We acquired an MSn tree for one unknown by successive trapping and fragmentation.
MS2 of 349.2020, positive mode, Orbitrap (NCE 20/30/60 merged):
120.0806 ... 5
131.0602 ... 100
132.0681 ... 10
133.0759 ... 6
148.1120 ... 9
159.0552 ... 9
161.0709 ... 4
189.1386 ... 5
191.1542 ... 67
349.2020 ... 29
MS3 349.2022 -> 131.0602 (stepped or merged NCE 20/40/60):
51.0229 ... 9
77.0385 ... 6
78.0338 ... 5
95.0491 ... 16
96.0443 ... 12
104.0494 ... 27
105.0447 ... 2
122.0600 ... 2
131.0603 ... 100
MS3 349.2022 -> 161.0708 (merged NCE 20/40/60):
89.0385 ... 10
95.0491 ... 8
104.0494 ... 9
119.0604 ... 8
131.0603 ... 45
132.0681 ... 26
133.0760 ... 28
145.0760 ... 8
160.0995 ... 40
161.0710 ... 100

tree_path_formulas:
C21H25N4O+ -(C13H18N2O)-> C8H7N2+
C21H25N4O+ -(C12H16N2)-> C9H9N2O+
Q: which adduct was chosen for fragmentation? [M+H]+. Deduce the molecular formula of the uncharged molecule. C21H24N4O. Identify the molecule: 1-(2-ethyl-4-phenylpiperazin-1-yl)-2-{1H-pyrrolo[2,3-b]pyridin-3-yl}ethan-1-one. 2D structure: C1C(CC)N(C(=O)Cc2c[nH]c3ncccc23)CCN1c1ccccc1.
